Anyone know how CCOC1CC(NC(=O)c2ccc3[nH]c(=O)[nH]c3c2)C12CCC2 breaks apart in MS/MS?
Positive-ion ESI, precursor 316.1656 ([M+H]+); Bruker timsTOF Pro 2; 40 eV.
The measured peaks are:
+++ > 30 %: 161.0350,133.0401,91.0547,77.0387. ++ 5–30 %: 135.0565,105.0445,93.0701,67.0546.
